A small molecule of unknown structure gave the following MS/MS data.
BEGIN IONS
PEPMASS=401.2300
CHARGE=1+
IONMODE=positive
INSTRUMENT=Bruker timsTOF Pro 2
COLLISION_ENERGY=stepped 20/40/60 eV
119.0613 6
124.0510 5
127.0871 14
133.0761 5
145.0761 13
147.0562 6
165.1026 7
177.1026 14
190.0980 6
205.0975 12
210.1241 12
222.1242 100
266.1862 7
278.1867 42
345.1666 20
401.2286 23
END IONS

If [M+H]+ is correct, the neutral compound is 401.2300 - 1.0073 = 400.2227 Da.
75 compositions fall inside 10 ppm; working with C20H28N6O3 (+1.1 ppm; RDBE 10).
Main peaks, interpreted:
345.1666 C16H21N6O3+, loss of butene (C4H8)
278.1867 C15H24N3O2+, loss of C5H5N3O
222.1242 C11H16N3O2+, loss of C9H13N3O
210.1241 C10H16N3O2+, loss of C10H13N3O
177.1026 C10H13N2O+, loss of C10H16N4O2
145.0761 C9H9N2+, loss of C11H20N4O3
127.0871 C6H11N2O+, loss of C14H18N4O2
Structural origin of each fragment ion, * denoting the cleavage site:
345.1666 *N1C(=O)CC(CNC(=O)c2ccnnc2)C1c1cnn(CCOC)c1
278.1867 *CC1CC(=O)N(C(C)(C)C)C1c1cnn(CCOC)c1
222.1242 *CC1CC(=O)N(*)C1c1cnn(CCOC)c1
210.1241 *C1CC(=O)N(*)C1c1cnn(CCOC)c1
Everything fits COCCn1cc(C2C(CNC(=O)c3ccnnc3)CC(=O)N2C(C)(C)C)cn1, a C20H28N6O3 molecule.
